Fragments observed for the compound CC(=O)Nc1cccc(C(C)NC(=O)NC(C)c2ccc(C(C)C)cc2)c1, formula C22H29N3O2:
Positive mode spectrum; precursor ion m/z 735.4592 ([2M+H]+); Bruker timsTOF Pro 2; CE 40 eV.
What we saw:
<pre>
	162.092[100] C10H12NO+
	205.098[76] C11H13N2O2+
	222.124[73] C11H16N3O2+
	147.117[55] C11H15+
	89.060[2]
</pre>
CCS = 278.6
